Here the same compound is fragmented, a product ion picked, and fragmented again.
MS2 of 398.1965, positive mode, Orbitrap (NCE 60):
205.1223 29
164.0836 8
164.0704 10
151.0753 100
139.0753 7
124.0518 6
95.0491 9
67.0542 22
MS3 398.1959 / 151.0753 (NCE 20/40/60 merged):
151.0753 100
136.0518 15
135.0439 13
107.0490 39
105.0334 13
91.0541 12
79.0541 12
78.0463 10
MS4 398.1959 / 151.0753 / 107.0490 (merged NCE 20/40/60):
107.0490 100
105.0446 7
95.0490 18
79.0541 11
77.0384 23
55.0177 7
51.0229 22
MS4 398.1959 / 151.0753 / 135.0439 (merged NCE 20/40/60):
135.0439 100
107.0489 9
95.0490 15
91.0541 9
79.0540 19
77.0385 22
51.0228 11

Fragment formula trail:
C23H28NO5+, minus C14H17NO3 gives C9H11O2+, minus C2H4O gives C7H7O+
C23H28NO5+, minus C14H17NO3 gives C9H11O2+, minus CH4 gives C8H7O2+
- What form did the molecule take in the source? [M+H]+
- Elemental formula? C23H27NO5
- Suggested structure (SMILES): CCOC(=O)c1ccc(NC(=O)C2(c3ccc(OC)c(OC)c3)CCCC2)cc1
- Library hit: ethyl 4-({[1-(3,4-dimethoxyphenyl)cyclopentyl]carbonyl}amino)benzoate
